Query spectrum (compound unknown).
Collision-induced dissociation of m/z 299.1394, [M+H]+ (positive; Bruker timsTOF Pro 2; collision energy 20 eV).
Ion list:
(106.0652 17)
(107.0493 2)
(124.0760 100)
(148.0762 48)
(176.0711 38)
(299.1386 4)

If [M+H]+ is correct, the neutral compound is 299.1394 - 1.0073 = 298.1321 Da.
We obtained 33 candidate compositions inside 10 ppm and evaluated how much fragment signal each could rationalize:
C17H18N2O3 +1.3 ppm, 100%
C14H19FN2O4 -2.6 ppm, 100%
C11H19N6O2P +4.7 ppm, 100%
C10H15FN8O2 +6.5 ppm, 100%
Candidate C17H18N2O3 preferred (+1.3 ppm, RDBE 10); candidates such as C14H19FN2O4 achieve the same coverage only with more heteroatom kinds.
Annotated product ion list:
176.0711 C10H10NO2+, loss of C7H9NO
148.0762 C9H10NO+, loss of C8H9NO2
124.0760 C7H10NO+, loss of C10H9NO2
106.0652 C7H8N+, loss of C10H11NO3
This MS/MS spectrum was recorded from c1(CC(=O)Nc2ccc(C)cc2O)ccc(NC(C)=O)cc1, which has the formula C17H18N2O3.
